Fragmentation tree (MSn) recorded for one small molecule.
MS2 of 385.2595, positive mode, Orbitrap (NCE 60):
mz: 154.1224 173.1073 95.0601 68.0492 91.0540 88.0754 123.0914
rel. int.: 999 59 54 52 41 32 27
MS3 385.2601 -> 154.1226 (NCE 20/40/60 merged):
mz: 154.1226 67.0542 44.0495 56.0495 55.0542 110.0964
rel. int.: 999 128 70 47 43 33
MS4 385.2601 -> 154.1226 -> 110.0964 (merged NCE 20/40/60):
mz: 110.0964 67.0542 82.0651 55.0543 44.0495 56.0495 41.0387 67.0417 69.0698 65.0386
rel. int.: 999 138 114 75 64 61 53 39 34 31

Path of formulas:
C22H33N4O2+ -(C13H17N3O)-> C9H16NO+ -(C2H4O)-> C7H12N+
adduct	[M+H]+
formula	C22H32N4O2
smiles	Cn1nccc1C1=CC2CCC(C1)N2C(=O)CC1(N2CCOCC2)CCCC1
